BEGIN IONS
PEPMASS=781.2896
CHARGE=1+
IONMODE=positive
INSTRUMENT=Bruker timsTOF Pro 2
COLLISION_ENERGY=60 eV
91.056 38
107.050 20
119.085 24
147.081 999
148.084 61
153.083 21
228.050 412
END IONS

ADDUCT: [2M+H]+
FORMULA: C20H23FN2O3S
SMILES: O=S1(=O)CCCN1c1ccc(CNC2CCCOc3ccccc32)cc1F
NAME: 2-(2-fluoro-4-{[(2,3,4,5-tetrahydro-1-benzoxepin-5-yl)amino]methyl}phenyl)-1lambda6,2-thiazolidine-1,1-dione
